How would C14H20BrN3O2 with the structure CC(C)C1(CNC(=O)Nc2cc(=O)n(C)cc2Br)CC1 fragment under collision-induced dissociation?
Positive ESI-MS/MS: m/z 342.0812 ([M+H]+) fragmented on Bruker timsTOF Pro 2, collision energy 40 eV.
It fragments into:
96.0690:3[C5H8N2+] 124.0639:5[C6H8N2O+] 161.9558:2 202.9822:100[C6H8BrN2O+] 228.9620:8[C7H6BrN2O2+]
Collision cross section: 178.6
